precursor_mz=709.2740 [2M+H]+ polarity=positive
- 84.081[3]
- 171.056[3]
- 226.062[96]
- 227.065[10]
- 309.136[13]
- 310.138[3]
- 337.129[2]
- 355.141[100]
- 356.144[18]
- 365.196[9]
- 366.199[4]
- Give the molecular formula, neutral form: C18H18N4O4
- Main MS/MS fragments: 309.136 C17H17N4O2+; 226.062 C12H8N3O2+; 84.081 C5H10N+
- Fingerprint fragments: 84.081 = tetrahydropyridinium (piperidine type)
- Unsaturation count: 12
- Molecular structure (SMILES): c1c(NC(=O)c2cnccn2)cccc1C(=O)N1CCCCC1C(=O)O
- Chemical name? 1-[3-(pyrazine-2-amido)benzoyl]piperidine-2-carboxylic acid
- Instrument: Bruker timsTOF Pro 2
- Which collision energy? 20/40/60 eV combined
- CCS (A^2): 257.9
